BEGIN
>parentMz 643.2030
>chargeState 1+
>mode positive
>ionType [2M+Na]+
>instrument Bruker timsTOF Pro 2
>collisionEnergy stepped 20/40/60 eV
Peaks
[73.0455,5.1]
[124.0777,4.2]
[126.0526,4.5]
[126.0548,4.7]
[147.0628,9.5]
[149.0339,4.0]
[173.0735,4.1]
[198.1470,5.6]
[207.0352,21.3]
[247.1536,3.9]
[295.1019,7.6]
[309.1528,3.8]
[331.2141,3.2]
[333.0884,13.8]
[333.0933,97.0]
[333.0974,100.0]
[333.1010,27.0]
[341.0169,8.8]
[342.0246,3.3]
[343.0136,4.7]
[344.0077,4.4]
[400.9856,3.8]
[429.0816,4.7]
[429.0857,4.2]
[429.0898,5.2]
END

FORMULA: C16H14N4O3
SMILES: Cc1noc2ncc(NC(=O)CNC(=O)c3ccccc3)cc12
